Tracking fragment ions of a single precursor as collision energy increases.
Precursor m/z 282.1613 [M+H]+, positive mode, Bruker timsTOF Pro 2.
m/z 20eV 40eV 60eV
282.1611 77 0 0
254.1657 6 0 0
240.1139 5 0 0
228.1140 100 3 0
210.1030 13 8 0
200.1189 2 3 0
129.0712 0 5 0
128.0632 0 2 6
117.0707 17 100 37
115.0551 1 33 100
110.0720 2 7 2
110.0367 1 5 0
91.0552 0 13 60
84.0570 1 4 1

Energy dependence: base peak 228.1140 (C13H14N3O+) at low CE -> 115.0551 (C9H7+) at high CE.
1. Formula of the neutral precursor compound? C17H19N3O
2. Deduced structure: O=C(Nc1ccnn1CC1CC1)C1(c2ccccc2)CC1
3. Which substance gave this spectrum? N-[1-(cyclopropylmethyl)-1H-pyrazol-5-yl]-1-phenylcyclopropane-1-carboxamide
